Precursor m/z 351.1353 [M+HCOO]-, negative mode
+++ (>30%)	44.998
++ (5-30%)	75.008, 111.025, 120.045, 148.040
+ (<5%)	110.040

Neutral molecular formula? C16H19FN2O3
What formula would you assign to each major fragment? 148.040 C8H6NO2-, 120.045 C7H6NO-
functional_groups: amide; alcohol; benzene ring; aryl fluoride
SMILES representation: C(=O)(COc1ccccc1F)NCCC(O)c1cccn1C
Instrument: Orbitrap ID-X
Energy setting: NCE 60%
